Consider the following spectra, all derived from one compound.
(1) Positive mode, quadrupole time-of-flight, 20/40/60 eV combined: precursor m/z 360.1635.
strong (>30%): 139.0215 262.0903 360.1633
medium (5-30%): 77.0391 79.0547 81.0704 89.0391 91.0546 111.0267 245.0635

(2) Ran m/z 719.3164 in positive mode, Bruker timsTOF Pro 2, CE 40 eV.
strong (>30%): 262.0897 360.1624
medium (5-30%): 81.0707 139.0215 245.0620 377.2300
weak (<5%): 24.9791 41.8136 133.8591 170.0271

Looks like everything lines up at 359.1562 from 360.1635 as [M+H]+; 359.1546 from 719.3164 as [2M+H]+ neutral.
Formula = C20H25NO3S
Fragments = from the [M+H]+ precursor, 262.0903 C14H16NO2S+, 245.0635 C14H13O2S+, 139.0215 C7H7OS+, 91.0546 C7H7+, 81.0704 C6H9+
Smiles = Cc1ccc(S(=O)(=O)c2ccc(CNC3CC(O)C3(C)C)cc2)cc1
Name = 2,2-dimethyl-3-({[4-(4-methylbenzenesulfonyl)phenyl]methyl}amino)cyclobutan-1-ol
